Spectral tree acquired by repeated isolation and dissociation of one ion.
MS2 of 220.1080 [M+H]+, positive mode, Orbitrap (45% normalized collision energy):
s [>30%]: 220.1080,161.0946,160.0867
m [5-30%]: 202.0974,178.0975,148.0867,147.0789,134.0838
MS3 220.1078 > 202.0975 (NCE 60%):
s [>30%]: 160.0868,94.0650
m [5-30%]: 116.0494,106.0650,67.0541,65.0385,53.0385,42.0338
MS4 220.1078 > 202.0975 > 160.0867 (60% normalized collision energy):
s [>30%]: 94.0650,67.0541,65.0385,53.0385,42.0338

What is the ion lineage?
C11H14N3O2+ -(H2O)-> C11H12N3O+ -(C2H2O)-> C9H10N3+
{"formula": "C11H13N3O2", "smiles": "Cc1nc2ccnn2c(C)c1CCC(=O)O", "name": "3-{5,7-dimethylpyrazolo[1,5-a]pyrimidin-6-yl}propanoic acid"}
